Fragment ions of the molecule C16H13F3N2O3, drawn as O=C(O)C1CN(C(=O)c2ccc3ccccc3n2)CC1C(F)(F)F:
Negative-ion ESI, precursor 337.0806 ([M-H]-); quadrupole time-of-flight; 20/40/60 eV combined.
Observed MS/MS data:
above 30% of base peak: 337.0818 153.0463 171.0567 233.0727. 5-30%: 253.0786 173.0524 119.0315 205.0775 183.0567 293.0901 317.0745 122.0248 273.0843 133.0108. below 5%: 109.0263 178.0668 113.0053.
Collision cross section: 175.9
